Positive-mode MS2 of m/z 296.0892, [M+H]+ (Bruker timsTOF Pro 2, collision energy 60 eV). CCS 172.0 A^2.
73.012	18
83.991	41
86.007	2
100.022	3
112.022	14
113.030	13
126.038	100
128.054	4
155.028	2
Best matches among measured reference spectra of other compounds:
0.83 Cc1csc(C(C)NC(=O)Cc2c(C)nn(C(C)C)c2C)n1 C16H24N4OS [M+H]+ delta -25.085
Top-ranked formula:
C13H17N3OS2
What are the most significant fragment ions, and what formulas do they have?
128.054 C6H10NS+; 126.038 C6H8NS+; 113.030 C5H7NS+; 112.022 C5H6NS+; 83.991 C3H2NS+
Translate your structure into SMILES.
Cc1csc(C(C)NC(=O)c2cnc(C(C)C)s2)n1
Structure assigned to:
N-[1-(4-methyl-1,3-thiazol-2-yl)ethyl]-2-(propan-2-yl)-1,3-thiazole-5-carboxamide
